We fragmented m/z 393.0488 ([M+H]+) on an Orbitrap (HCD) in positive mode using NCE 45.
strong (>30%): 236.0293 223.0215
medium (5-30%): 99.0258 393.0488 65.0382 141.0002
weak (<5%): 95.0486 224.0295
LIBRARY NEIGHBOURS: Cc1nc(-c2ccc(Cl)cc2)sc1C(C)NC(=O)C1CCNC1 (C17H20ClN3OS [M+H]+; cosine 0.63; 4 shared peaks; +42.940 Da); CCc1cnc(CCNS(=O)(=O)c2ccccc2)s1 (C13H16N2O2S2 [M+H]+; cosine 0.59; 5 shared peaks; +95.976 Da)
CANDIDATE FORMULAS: C12H18F2O8S2 (+1.0 ppm), C18H17ClN2O2S2 (-1.2 ppm), C9H10F5N6O4P (-1.5 ppm), C15H9FN4O8 (+2.8 ppm); 122 CHNOPSFCl formulas within 5 ppm
FORMULA: C18H17ClN2O2S2
FRAGMENTS: 236.0293 C12H11ClNS+; 141.0002 C6H5O2S+; 99.0258 C5H7S+
SMILES: Cc1nc(-c2ccc(Cl)cc2)sc1CCNS(=O)(=O)c1ccccc1
